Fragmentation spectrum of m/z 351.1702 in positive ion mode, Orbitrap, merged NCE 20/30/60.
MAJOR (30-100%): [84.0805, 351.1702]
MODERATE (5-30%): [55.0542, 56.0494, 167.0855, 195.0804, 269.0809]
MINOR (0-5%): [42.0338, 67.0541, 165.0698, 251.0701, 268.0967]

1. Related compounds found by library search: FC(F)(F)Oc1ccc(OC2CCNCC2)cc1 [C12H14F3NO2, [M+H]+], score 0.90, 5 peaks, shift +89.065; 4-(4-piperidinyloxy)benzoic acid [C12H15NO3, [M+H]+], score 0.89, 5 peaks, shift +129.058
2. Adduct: [M+H]+
3. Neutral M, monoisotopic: 350.1630
4. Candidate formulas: C21H22N2O3 (-0.3 ppm), C9H22F4N8S (+1.4 ppm), C16H22F4N2O2 (+3.4 ppm), C21H25ClF2 (+4.7 ppm); 28 CHNOPSFCl formulas within 5 ppm
5. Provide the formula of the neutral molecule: C21H22N2O3
6. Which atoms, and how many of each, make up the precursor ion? C21H23N2O3+
7. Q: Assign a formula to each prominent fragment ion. 195.0804 C14H11O+, 167.0855 C13H11+, 84.0805 C5H10N+, 56.0494 C3H6N+, 55.0542 C4H7+
8. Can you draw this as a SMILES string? COc1ccccc1-c1cccc2cc(C(=O)NC3CCNCC3)oc12
